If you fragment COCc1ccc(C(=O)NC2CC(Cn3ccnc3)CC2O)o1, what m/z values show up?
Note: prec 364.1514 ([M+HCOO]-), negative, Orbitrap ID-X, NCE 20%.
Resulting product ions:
high, 30-100%: 318.1459 [C16H20N3O4-]
mid, 5-30%: 44.9977, 206.0929 [C10H12N3O2-]
low, 0-5%: 41.9980 [CNO-]
